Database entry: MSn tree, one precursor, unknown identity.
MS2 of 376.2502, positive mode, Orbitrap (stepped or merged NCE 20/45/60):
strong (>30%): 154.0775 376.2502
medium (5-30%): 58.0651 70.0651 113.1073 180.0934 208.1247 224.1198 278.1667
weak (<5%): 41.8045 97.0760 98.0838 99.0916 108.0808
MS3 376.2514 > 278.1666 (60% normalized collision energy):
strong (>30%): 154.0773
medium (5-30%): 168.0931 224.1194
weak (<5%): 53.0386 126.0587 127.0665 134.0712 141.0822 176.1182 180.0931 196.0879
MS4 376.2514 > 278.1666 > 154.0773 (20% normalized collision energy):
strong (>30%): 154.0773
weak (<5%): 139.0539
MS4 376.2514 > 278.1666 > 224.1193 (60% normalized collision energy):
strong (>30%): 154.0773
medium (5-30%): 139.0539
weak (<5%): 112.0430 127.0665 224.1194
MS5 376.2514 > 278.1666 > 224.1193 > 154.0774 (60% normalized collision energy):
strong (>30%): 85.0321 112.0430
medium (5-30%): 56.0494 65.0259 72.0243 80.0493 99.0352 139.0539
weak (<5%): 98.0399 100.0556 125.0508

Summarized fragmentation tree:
C20H31FN5O+ -(C5H10N2)-> C15H21FN3O+ -(C8H12O)-> C7H9FN3+
C20H31FN5O+ -(C5H10N2)-> C15H21FN3O+ -(C4H6)-> C11H15FN3O+ -(C4H6O)-> C7H9FN3+
adduct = [M+H]+
formula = C20H30FN5O
smiles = CCc1ncnc(N2CCC(OCC#CCN3CCN(C)CC3)CC2)c1F
